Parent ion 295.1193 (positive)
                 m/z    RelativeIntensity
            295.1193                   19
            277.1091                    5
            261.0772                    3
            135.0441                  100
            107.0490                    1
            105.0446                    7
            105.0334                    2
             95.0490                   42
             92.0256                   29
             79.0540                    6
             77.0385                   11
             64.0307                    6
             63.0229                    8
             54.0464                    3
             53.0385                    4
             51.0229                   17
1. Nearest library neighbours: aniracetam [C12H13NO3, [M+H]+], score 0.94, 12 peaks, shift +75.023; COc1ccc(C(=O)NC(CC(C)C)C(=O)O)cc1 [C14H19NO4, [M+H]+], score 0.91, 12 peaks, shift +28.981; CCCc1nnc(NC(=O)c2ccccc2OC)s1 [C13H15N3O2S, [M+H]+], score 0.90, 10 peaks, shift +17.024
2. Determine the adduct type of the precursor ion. [M+H]+
3. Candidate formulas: C9H14N10S (-1.1 ppm), C16H14N4O2 (+1.2 ppm), C13H15FN4O3 (-2.7 ppm), C14H19N2O3P (-4.4 ppm); 16 CHNOPSFCl formulas within 5 ppm
4. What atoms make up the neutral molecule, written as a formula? C16H14N4O2
5. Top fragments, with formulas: 135.0441 C8H7O2+; 95.0490 C6H7O+; 92.0256 C6H4O+
6. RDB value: 12
7. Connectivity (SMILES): COc1ccccc1C(=O)Nc1cn[nH]c1-c1ccccn1
8. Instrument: Orbitrap ID-X, MSn scans merged into one pseudo-MS2
9. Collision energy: NCE 20/30/40/60 merged
